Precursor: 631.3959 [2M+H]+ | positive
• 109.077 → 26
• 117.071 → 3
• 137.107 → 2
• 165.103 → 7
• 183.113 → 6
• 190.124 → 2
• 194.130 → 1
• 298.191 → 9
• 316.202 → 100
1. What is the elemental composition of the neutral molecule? C18H25N3O2
2. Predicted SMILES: Cc1n[nH]c(C)c1CC(C)C(=O)NCC(O)Cc1ccccc1
3. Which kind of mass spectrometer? Bruker timsTOF Pro 2
4. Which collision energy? stepped 20/40/60 eV
5. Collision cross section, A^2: 243.1
